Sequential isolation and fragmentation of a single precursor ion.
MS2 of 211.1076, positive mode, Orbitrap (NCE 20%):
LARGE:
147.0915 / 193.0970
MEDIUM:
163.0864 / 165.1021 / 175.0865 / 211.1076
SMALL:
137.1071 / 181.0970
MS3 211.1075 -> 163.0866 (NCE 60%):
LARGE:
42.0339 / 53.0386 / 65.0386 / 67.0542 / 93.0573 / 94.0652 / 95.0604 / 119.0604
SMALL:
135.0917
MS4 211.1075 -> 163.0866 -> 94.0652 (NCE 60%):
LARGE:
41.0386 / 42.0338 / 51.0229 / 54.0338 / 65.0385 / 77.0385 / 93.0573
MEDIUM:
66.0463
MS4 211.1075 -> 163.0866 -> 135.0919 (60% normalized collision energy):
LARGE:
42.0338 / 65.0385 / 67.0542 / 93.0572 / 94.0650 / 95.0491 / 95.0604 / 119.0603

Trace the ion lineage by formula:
C10H15N2O3+ -(CH4O2)-> C9H11N2O+ -(CO)-> C8H11N2+
Q: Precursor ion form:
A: [M+H]+
Q: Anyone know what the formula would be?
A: C10H14N2O3
Q: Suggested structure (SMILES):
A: Cn1cc(C(=O)O)c(C2CCOCC2)n1
